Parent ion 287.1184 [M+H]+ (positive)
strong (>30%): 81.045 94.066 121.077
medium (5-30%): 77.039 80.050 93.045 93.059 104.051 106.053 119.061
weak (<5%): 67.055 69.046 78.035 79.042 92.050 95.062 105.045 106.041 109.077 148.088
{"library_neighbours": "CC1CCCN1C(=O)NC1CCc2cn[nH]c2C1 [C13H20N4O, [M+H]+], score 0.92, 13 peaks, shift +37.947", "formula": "C11H18N4O3S", "fragments": "121.077 C7H9N2+, 119.061 C7H7N2+, 94.066 C6H8N+, 81.045 C4H5N2+, 80.050 C5H6N+", "smiles": "CCS(=O)(=O)NCC(=O)N1CCCC1c1ccn[nH]1", "name": "N-{2-oxo-2-[2-(1H-pyrazol-5-yl)pyrrolidin-1-yl]ethyl}ethane-1-sulfonamide", "instrument": "Bruker timsTOF Pro 2", "collision_energy": "60 eV", "ccs": "158.6"}
